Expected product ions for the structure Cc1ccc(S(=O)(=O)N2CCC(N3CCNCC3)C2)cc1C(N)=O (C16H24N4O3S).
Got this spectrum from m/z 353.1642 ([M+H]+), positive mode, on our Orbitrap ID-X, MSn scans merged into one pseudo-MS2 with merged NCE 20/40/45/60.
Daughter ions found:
Major (over 30%): 87.0917 / 353.1641
Moderate (5 to 30%): 44.0496 / 56.0495 / 68.0495 / 69.0573 / 79.0542 / 84.0683 / 85.0761 / 89.0386 / 106.0652 / 109.0648 / 117.0336 / 125.1074 / 127.1105 / 134.0601 / 150.0552 / 152.0707 / 153.1261 / 198.0222
